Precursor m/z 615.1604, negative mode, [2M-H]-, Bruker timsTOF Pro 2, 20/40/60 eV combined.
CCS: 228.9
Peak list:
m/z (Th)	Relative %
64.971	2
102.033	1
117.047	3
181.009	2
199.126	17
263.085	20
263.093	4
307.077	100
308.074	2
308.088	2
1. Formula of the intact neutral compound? C14H16N2O4S
2. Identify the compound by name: 3-[1-(2-cyanobenzenesulfonyl)pyrrolidin-2-yl]propanoic acid
3. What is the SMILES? N#Cc1ccccc1S(=O)(=O)N1CCCC1CCC(=O)O
